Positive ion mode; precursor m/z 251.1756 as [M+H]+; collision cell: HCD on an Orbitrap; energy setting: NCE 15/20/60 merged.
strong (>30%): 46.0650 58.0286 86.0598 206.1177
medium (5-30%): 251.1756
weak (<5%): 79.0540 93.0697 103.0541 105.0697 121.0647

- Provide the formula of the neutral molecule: C14H22N2O2
- Superclass/class: Benzene and substituted derivatives / Phenoxy compounds
- Compound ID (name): rivastigmine
- Tentative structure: CCN(C)C(=O)Oc1cccc(C(C)N(C)C)c1
